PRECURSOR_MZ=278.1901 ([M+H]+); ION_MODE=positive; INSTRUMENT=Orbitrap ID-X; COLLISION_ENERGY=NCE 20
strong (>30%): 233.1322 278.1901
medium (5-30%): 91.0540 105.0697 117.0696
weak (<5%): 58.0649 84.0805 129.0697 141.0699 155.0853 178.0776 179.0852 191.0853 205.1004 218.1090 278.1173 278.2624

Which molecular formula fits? C20H23N
Q: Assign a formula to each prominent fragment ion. 233.1322 C18H17+; 191.0853 C15H11+; 117.0696 C9H9+; 105.0697 C8H9+; 91.0540 C7H7+
Name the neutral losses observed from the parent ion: C2H7N (dimethylamine or ethylamine) to 233.1322
What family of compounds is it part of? Dibenzocycloheptenes
Identify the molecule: amitriptyline
Resolved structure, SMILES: CN(C)CCC=C1c2ccccc2CCc2ccccc21
